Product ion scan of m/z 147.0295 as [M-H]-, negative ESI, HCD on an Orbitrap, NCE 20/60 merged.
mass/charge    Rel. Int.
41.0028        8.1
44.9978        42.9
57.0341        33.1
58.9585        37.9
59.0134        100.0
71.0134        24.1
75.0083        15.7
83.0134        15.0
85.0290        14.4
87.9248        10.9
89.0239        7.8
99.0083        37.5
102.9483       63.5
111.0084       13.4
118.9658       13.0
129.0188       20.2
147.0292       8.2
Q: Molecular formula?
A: C5H8O5
Q: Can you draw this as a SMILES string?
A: O=C1OC(CO)C(O)C1O
Q: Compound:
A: D-Ribono-1,4-lactone
